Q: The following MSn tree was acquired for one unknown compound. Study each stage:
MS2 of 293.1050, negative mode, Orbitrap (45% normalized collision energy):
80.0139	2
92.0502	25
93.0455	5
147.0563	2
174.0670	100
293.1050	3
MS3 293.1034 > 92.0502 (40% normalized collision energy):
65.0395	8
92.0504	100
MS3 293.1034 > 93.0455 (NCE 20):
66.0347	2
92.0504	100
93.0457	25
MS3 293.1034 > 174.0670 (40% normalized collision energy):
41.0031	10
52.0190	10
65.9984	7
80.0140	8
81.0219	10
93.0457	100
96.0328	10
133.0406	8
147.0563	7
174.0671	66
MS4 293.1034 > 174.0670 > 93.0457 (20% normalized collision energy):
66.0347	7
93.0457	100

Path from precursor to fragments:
C16H13N4O2- -(C10H7N3O2)-> C6H6N-
C16H13N4O2- -(C7H5NO)-> C9H8N3O-
Ion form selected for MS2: [M-H]-. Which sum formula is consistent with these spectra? C16H14N4O2. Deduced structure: Cc1[nH]n(-c2ccccn2)c(=O)c1C(=O)Nc1ccccc1. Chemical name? DMT1 blocker 1.
